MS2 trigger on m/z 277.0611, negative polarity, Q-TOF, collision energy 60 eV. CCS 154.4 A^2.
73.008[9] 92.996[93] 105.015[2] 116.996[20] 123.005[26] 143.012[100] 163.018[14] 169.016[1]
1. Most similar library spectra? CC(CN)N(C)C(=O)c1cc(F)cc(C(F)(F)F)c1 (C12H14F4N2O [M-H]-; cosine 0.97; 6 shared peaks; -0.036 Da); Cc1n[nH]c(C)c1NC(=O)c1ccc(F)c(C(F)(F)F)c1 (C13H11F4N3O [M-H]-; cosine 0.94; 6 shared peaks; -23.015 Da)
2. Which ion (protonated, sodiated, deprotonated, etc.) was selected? [M-H]-
3. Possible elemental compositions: C10H11N6O2P (+1.0 ppm), C11H10F4N2O2 (+1.9 ppm), C9H15FN4OS2 (+4.5 ppm), C8H11FN4O6 (+7.6 ppm), C13H17ClF2S (-8.6 ppm); 38 CHNOPSFCl formulas within 10 ppm
4. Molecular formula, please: C11H10F4N2O2
5. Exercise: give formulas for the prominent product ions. 163.018 C7H3F4-; 143.012 C7H2F3-; 123.005 C7HF2-
6. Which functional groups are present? amide; benzene ring; trifluoromethyl; aryl fluoride
7. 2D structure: c1c(C(=O)NC(C)C(N)=O)cc(F)cc1C(F)(F)F
